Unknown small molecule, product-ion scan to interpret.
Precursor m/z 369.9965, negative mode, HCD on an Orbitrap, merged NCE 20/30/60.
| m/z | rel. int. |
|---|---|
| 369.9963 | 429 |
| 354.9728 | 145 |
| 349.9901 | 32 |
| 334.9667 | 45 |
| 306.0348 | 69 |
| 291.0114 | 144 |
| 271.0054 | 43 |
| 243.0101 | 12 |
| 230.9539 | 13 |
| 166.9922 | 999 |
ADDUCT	[M-H]-
FORMULA	C13H7F6NO3S
NAME	Batabulin
SMILES	COc1ccc(NS(=O)(=O)c2c(F)c(F)c(F)c(F)c2F)cc1F
